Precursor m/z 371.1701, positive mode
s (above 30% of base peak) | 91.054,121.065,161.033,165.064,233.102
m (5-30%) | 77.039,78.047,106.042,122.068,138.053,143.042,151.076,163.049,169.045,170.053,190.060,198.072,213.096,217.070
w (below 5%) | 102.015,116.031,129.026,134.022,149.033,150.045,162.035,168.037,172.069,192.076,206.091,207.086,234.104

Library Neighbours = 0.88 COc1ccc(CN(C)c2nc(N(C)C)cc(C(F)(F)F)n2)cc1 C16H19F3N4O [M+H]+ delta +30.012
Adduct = [M+H]+
Neutral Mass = 370.1617
Candidate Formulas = C9H23ClF4N8O (+2.4 ppm), C17H21F3N4O2 (+3.1 ppm), C16H23FN4O5 (-6.5 ppm), C20H18N8 (-7.1 ppm); 78 CHNOPSFCl formulas within 10 ppm
Formula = C17H21F3N4O2
Precursor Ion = C17H22F3N4O2+
Fragments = 217.070 C8H8F3N4+, 190.060 C7H7F3N3+, 170.053 C7H6F2N3+, 161.033 C6H4F3N2+, 151.076 C9H11O2+, 121.065 C8H9O+, 91.054 C7H7+, 77.039 C6H5+
Diagnostic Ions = 121.065 = methoxybenzyl, 91.054 = benzyl/tropylium, 77.039 = phenyl
Groups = methoxy, benzene ring, pyrimidine, trifluoromethyl
Smiles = COc1ccc(CN(C)c2nc(N(C)C)cc(C(F)(F)F)n2)c(OC)c1
Instrument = Bruker timsTOF Pro 2
Collision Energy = 60 eV
Ccs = 180.0
